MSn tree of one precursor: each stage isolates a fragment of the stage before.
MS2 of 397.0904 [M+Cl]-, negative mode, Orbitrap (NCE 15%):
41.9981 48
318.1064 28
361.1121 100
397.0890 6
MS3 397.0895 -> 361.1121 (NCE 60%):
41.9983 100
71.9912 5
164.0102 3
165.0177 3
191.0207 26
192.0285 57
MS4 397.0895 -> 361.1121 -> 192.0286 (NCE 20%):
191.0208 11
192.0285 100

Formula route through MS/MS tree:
C17H19ClFN4O2S- -(ClH)-> C17H18FN4O2S- -(C7H11N3O2)-> C10H7FNS-
formula: C17H19FN4O2S
class: Thiophene carboxylic acids and derivatives
smiles: c1cc(F)cc(-c2cc(NC(N)=O)c(C(=O)NC3CCCNC3)s2)c1
